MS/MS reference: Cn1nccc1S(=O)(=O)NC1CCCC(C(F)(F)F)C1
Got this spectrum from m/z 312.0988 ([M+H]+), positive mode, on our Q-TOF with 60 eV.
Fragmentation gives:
{"peak_list": {"83.060": [999, "C4H7N2+"],"79.980": [265, "H2NO2S+"],"81.044": [235, "C4H5N2+"],"82.052": [93, "C4H6N2+"],"109.045": [85, "C7H6F+"],"162.034": [67, "C4H8N3O2S+"],"97.040": 36,"111.061": 34,"91.055": 33,"99.055": 23}}
